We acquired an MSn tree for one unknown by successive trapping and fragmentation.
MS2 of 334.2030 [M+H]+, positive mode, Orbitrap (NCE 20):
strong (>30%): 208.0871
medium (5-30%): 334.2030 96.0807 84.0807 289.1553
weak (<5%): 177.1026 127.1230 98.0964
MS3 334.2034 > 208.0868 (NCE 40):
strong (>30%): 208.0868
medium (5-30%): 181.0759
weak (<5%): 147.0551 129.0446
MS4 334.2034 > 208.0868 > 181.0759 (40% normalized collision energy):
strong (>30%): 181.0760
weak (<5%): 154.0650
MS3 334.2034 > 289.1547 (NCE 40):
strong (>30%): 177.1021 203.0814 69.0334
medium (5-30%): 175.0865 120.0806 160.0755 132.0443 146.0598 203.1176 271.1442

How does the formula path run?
C20H24N5+ -(C7H14N2)-> C13H10N3+ -(CHN)-> C12H9N2+
Q: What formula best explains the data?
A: C20H23N5
Q: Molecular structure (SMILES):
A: CN1CCC(CN(C)c2nc(-c3cccnc3)nc3ccccc23)C1
